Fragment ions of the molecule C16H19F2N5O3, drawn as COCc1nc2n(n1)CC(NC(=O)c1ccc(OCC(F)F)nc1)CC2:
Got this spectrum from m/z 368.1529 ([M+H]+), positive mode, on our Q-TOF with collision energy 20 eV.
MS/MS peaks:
368.1536:999[C16H20F2N5O3+] 336.1273:684[C15H16F2N5O2+] 134.0719:592 186.0369:67[C8H6F2NO2+] 308.1204:26
CCS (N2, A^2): 193.1
